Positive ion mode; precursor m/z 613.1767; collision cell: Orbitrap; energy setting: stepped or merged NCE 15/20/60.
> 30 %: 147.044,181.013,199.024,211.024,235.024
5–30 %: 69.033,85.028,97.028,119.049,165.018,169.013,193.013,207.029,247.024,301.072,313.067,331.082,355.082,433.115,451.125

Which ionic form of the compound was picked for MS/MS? [M+H]+. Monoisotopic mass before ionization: 612.1690. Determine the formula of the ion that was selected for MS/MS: C27H33O16+. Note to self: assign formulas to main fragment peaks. 331.082 C17H15O7+, 235.024 C11H7O6+, 211.024 C9H7O6+, 207.029 C10H7O5+, 199.024 C8H7O6+, 193.013 C9H5O5+, 181.013 C8H5O5+, 169.013 C7H5O5+. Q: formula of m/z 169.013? C7H5O5+. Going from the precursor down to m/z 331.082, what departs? C10H18O9. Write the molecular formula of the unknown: C27H32O16. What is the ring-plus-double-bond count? 12. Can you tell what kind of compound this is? Organooxygen compounds / Carbohydrates and carbohydrate conjugates. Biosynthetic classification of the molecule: Shikimates and Phenylpropanoids / Flavonoids / Chalcones. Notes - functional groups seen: ketone; phenol; alcohol; benzene ring. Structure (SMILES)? O=C1C(=C(O)C=Cc2ccc(O)cc2)C(O)=C(C2OC(CO)C(O)C(O)C2O)C(=O)C1(O)C1OC(CO)C(O)C(O)C1O. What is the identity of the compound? Hydroxysafflor Yellow A.
